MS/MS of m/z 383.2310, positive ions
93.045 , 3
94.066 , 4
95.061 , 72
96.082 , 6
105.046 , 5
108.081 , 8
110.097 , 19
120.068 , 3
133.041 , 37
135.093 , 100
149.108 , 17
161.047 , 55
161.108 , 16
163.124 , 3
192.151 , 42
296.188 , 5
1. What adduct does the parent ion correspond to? [M+H]+
2. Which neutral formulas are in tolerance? C19H26N8O (+2.0 ppm), C18H38O4S2 (+6.7 ppm), C21H35O4P (-9.3 ppm); 48 CHNOPSFCl formulas within 10 ppm
3. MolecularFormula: C19H26N8O
4. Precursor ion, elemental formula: C19H27N8O+
5. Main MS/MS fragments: 161.047 C7H5N4O+; 135.093 C8H11N2+; 95.061 C5H7N2+
6. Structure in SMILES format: c12ncc(C(=O)N(C)CC3CCCN(C)C3c3cnn(C)c3)cc1nnn2C
7. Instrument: Bruker timsTOF Pro 2
8. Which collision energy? 40 eV
9. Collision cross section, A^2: 198.5
